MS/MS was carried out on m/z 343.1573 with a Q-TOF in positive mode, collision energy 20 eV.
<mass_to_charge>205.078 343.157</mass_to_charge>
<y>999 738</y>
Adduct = [M+H]+
Candidate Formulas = C18H19FN4O2 (+2.4 ppm), C18H27FOS2 (+3.8 ppm), C15H23FN4O2S (-7.5 ppm), C11H24FN4O5P (+9.3 ppm); 55 CHNOPSFCl formulas within 10 ppm
Formula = C18H19FN4O2
Smiles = CCC(C)(C#N)C(=O)N1CC(C)(c2nnc(-c3ccccc3F)o2)C1
